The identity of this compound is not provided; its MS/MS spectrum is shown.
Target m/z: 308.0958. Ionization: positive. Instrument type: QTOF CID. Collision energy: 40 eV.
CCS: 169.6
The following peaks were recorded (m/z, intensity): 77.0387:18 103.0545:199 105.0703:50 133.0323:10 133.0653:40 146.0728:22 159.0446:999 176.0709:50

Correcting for [M+H]+, the parent compound comes out at 308.0958 - 1.0073 = 307.0885 Da.
formula_candidates=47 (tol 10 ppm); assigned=C15H17NO4S; error=+2.3 ppm; rdbe=8
Reading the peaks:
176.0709 C10H10NO2+, loss of C5H8O2S
159.0446 C10H7O2+, loss of C5H11NO2S
133.0653 C9H9O+, loss of C6H9NO3S
105.0703 C8H9+, loss of C7H9NO4S
103.0545 C8H7+, loss of C7H11NO4S
Fragment-to-structure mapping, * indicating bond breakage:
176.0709 *NC(=O)c1cc2cccc(C)c2o1
159.0446 *C(=O)c1cc2cccc(C)c2o1
133.0653 *c1cc2cccc(C)c2o1
These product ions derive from Cc1cccc2cc(C(=O)NC3(C)CCS(=O)(=O)C3)oc12, molecular formula C15H17NO4S.
